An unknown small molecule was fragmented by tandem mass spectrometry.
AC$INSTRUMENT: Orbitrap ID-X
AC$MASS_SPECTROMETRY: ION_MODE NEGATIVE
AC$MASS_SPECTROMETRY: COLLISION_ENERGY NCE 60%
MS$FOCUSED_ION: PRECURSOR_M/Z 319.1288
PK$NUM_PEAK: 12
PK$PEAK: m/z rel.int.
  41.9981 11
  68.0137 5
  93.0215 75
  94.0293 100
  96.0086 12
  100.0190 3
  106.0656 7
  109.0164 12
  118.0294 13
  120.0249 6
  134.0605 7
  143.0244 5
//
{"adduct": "[M-H]-", "fragments": "118.0294 C7H4NO-, 94.0293 C5H4NO-, 93.0215 C5H3NO-", "diagnostic_ions": "41.9981 = cyanate", "formula": "C16H20N2O5", "rdbe": "8", "smiles": "O=C(O)C1CCCN(C(=O)c2ccnc(OC3CCOC3)c2)C1"}
